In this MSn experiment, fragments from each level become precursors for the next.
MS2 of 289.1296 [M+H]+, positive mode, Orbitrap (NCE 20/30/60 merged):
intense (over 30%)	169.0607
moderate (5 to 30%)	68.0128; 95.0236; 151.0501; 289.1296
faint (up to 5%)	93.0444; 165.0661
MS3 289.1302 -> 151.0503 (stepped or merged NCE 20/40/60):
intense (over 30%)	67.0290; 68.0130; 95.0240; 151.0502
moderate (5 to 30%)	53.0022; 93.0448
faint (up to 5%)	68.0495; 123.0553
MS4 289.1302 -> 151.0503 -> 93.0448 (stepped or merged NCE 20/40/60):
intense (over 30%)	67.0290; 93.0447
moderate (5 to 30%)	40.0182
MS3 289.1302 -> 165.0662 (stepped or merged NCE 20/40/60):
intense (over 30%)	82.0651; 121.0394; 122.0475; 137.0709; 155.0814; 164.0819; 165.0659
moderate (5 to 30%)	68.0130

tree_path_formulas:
C14H17N4O3+ -(C7H10N2O)-> C7H7N2O2+ -(C2H2O2)-> C5H5N2+
C14H17N4O3+ -(C6H8N2O)-> C8H9N2O2+
Molecular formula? C14H16N4O3. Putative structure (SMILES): COc1ncccc1N(C)C(=O)c1cc2n(n1)CCCO2.
